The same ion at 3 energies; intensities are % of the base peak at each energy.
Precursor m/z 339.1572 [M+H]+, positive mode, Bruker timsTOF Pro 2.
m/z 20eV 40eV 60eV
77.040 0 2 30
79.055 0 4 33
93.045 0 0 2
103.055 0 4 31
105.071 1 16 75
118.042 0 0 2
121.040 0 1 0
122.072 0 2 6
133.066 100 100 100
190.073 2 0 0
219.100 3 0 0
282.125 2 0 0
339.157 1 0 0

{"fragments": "133.066 C9H9O+; 105.071 C8H9+; 103.055 C8H7+; 79.055 C6H7+; 77.040 C6H5+", "formula": "C17H18N6O2", "smiles": "Cc1c(C(=O)NCc2cccc3c2OCC3)nnn1-c1ccn(C)n1"}
